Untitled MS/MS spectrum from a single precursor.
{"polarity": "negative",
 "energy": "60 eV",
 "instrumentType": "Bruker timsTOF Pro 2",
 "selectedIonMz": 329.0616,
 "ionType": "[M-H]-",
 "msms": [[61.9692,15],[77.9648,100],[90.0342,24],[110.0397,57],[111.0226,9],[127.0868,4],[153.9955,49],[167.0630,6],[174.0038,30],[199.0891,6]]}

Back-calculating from [M-H]-, 329.0616 + 1.0073 yields a neutral mass of 330.0689 Da.
Elemental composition C13H15FN2O5S (+0.9 ppm, RDBE 7), picked from 93 formulas within 10 ppm.
The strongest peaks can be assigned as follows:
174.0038 C6H5FNO2S-, loss of C7H9NO3
127.0868 C6H11N2O-, loss of C7H3FO4S
90.0342 C6H4N-, loss of C7H10FNO5S
77.9648 NO2S-, loss of C13H14FNO3
61.9692 NOS-, loss of C13H14FNO4
With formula C13H15FN2O5S, the structure that explains the spectrum is NC(=O)C1CCC(NS(=O)(=O)c2ccc(C(=O)O)cc2F)C1.
